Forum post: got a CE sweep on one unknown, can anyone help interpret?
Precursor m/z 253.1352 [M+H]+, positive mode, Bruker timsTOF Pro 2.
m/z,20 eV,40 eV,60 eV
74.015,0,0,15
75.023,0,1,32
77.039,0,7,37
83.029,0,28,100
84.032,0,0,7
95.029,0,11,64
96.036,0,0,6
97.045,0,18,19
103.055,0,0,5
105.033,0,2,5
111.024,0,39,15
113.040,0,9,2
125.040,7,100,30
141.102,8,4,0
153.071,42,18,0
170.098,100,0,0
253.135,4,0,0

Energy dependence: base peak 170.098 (C9H13FNO+) at low CE -> 83.029 (C5H4F+) at high CE.
- Assign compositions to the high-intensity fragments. 170.098 C9H13FNO+, 153.071 C9H10FO+, 125.040 C7H6FO+, 111.024 C6H4FO+, 97.045 C6H6F+, 95.029 C6H4F+, 83.029 C5H4F+, 77.039 C6H5+
- Formula: C13H17FN2O2
- Annotated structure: C=CCNC(=O)NC(C)COc1ccccc1F
